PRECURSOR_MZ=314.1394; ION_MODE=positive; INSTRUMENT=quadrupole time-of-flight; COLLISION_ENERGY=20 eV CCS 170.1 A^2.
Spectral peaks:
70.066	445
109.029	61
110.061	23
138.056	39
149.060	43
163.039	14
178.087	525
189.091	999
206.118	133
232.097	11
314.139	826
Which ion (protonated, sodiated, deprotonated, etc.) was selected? [M+H]+
What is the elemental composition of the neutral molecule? C18H19NO4
Label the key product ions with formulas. 206.118 C12H16NO2+; 189.091 C12H13O2+; 178.087 C10H12NO2+; 109.029 C6H5O2+; 70.066 C4H8N+
The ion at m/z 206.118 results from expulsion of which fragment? C6H4O2
Q: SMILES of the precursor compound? O=C(Cc1ccoc1)N1CCCC1c1cccc2c1OCCO2
